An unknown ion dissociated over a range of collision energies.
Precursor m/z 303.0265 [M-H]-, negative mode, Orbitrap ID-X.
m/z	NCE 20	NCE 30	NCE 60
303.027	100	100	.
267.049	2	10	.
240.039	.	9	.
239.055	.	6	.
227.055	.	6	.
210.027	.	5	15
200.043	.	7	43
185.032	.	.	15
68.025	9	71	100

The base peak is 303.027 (C11H7ClF3N4O-) when the collision energy is low and 68.025 (C2H2N3-) when it is high.
FRAGMENTS	210.027 C9H3F3N3-, 68.025 C2H2N3-
FORMULA	C11H8ClF3N4O
SMILES	O=C(CCl)Nc1cc(C(F)(F)F)ccc1-n1cncn1
NAME	2-chloro-N-[2-(1H-1,2,4-triazol-1-yl)-5-(trifluoromethyl)phenyl]acetamide
